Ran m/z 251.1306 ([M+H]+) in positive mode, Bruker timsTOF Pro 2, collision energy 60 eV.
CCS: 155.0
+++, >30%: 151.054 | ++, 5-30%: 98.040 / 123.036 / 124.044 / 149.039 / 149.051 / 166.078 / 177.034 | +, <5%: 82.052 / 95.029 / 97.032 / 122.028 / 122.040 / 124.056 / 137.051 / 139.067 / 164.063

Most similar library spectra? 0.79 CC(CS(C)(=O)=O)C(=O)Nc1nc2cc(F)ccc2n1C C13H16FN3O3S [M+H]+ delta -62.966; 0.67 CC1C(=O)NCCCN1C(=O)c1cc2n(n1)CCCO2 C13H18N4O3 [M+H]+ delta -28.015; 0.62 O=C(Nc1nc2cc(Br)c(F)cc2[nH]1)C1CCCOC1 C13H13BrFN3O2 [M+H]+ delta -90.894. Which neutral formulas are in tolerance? C12H15FN4O (+1.3 ppm), C14H19ClN2 (-1.4 ppm), C11H19FO5 (+6.7 ppm); 13 CHNOPSFCl formulas within 10 ppm. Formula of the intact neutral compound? C12H15FN4O. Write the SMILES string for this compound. CCC(N)C(=O)Nc1nc2cc(F)ccc2n1C.
